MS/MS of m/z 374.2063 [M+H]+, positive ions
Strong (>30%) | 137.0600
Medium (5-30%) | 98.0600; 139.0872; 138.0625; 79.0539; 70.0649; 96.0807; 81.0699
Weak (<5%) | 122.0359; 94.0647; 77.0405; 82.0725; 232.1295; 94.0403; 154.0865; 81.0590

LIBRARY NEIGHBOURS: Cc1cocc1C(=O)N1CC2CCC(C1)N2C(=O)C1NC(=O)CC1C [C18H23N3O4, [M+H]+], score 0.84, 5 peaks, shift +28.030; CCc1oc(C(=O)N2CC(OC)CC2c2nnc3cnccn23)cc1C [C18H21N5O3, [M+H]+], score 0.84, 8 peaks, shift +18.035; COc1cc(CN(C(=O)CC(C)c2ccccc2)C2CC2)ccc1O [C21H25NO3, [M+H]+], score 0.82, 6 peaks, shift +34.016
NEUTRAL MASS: 373.2002
FORMULA: C20H27N3O4
NAME: (6R)-6-[5-(5-ethyl-4-methylfuran-2-carbonyl)-2,5-diazabicyclo[2.2.2]octane-2-carbonyl]piperidin-2-one
SMILES: C(=O)(C1CCCC(=O)N1)N1CC2CCC1CN2C(=O)c1cc(C)c(CC)o1
INSTRUMENT: Bruker timsTOF Pro 2
COLLISION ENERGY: 60 eV
CCS: 183.8
